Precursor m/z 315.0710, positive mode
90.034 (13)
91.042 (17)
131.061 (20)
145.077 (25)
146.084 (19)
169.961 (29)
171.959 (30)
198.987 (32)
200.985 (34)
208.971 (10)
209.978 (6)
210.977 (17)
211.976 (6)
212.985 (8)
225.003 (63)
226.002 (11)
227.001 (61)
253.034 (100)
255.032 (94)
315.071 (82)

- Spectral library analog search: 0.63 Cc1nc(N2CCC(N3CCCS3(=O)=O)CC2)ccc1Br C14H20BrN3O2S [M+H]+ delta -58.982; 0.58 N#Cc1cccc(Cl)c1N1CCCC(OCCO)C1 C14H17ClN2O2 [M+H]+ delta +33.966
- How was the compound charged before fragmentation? [M+H]+
- Monoisotopic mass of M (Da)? 314.0630
- Suggest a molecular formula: C13H19BrN2O2
- Annotate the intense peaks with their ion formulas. 253.034 C11H14BrN2+, 225.003 C9H10BrN2+, 198.987 C7H8BrN2+, 169.961 C6H5BrN+, 146.084 C9H10N2+, 145.077 C9H9N2+, 131.061 C8H7N2+, 91.042 C6H5N+
- Best-matching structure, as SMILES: n1cc(Br)cc(C)c1N1CCCC(OCCO)C1
- Which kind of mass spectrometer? Bruker timsTOF Pro 2
- Collision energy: stepped 20/40/60 eV
- Collision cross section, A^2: 159.5
